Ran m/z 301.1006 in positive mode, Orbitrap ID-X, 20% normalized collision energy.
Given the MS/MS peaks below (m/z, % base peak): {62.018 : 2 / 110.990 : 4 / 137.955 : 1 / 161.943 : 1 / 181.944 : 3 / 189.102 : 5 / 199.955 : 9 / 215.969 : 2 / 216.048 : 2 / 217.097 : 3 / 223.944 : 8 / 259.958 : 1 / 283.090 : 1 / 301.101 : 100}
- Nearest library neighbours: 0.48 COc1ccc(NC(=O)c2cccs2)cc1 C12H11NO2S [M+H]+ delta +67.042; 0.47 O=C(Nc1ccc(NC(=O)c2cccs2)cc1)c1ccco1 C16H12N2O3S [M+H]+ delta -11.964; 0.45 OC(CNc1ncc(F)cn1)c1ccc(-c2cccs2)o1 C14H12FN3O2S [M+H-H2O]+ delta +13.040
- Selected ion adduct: [M+H]+
- Give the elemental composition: C16H16N2O2S
- Fragmentation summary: 217.097 C12H13N2O2+; 189.102 C11H13N2O+; 110.990 C5H3OS+
- Canonical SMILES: Cc1cc(NC(=O)c2ccsc2)ccc1N1CCCC1=O
